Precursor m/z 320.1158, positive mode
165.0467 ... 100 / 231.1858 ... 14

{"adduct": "[M+H]+", "candidate_formulas": "C16H18ClN3O2 (-0.7 ppm), C8H16F3N5O5 (-5.7 ppm), C9H21NO11 (-9.2 ppm); 54 CHNOPSFCl formulas within 10 ppm", "formula": "C16H18ClN3O2", "precursor_ion": "C16H19ClN3O2+", "fragments": "165.0467 C10H10Cl+", "name": "4-(3-chlorophenyl)-N-(1-methyl-1H-pyrazol-4-yl)oxane-4-carboxamide", "smiles": "c1cc(Cl)cc(C2(C(=O)Nc3cnn(C)c3)CCOCC2)c1", "instrument": "Bruker timsTOF Pro 2", "collision_energy": "40 eV", "ccs": "206.8"}
